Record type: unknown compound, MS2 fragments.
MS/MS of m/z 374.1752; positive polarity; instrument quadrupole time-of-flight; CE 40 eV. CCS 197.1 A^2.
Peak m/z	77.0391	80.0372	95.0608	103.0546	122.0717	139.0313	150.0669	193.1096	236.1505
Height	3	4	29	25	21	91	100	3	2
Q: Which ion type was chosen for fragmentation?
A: [M+H]+
Q: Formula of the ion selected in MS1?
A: C19H25ClN5O+
Q: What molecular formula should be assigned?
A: C19H24ClN5O
Q: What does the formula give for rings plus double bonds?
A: 10
Q: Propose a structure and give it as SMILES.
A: CC(c1ccc(Cl)cc1)N1CCN(C(=O)c2cnc(N(C)C)cn2)CC1
Q: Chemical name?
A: 5-{4-[1-(4-chlorophenyl)ethyl]piperazine-1-carbonyl}-N,N-dimethylpyrazin-2-amine
